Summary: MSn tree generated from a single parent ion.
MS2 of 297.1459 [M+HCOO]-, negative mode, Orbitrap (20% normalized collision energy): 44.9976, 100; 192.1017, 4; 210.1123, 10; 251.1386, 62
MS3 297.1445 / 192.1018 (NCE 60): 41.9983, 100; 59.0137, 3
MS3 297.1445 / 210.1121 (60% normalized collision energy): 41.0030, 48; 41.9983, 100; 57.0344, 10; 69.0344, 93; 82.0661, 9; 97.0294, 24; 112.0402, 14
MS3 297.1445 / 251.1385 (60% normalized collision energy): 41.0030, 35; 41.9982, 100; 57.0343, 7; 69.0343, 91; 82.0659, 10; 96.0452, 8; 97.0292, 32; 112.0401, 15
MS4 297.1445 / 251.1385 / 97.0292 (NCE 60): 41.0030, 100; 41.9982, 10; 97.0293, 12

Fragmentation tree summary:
C14H21N2O5-, minus C3H7NO3 gives C11H14NO2-
C14H21N2O5-, minus C3H5NO2 gives C11H16NO3-
C14H21N2O5-, minus CH2O2 gives C13H19N2O3-, minus C8H14N2O gives C5H5O2-
FORMULA	C13H20N2O3
SMILES	Cc1noc(C)c1CC(=O)NC1(CO)CCCC1
